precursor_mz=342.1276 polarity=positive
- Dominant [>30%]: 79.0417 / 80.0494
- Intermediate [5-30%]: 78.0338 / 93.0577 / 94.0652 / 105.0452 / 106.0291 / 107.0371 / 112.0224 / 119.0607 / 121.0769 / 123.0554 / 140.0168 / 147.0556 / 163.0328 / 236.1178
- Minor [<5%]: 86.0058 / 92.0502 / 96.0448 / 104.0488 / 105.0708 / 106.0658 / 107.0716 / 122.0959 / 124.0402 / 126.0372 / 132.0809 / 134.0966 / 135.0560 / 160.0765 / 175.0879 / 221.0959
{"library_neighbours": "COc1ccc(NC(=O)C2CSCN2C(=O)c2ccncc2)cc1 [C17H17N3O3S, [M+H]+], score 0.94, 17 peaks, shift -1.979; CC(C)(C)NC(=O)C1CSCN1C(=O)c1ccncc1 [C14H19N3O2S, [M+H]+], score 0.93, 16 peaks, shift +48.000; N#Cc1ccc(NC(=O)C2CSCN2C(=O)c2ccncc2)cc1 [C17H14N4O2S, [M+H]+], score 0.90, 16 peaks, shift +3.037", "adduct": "[M+H]+", "candidate_formulas": "C18H19N3O2S (+1.5 ppm), C9H20ClN7O5 (-3.3 ppm), C11H22ClFN5O2P (+5.7 ppm); 65 CHNOPSFCl formulas within 10 ppm", "formula": "C18H19N3O2S", "smiles": "Cc1cccc(NC(=O)C2CSCN2C(=O)c2ccncc2)c1C", "instrument": "Bruker timsTOF Pro 2", "collision_energy": "60 eV", "ccs": "182.2"}
